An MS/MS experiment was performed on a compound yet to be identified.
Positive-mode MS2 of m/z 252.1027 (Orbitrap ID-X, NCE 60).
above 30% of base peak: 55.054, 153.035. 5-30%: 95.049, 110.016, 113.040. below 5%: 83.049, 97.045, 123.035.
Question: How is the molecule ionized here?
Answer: [M+H-H2O]+
Question: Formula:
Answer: C13H16FNO4
Question: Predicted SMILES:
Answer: COc1ccc(C(=O)NC(C)C(C)C(=O)O)c(F)c1
